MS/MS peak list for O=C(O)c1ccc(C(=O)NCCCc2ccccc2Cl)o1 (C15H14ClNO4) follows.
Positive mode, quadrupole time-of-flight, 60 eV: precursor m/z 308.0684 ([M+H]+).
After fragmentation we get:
[
> 89.039|19 [C7H5+]
> 90.047|5 [C7H6+]
> 95.013|13 [C5H3O2+]
> 99.000|10
> 125.016|100 [C7H6Cl+]
> 139.004|18 [C6H3O4+]
]
Collision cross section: 166.2
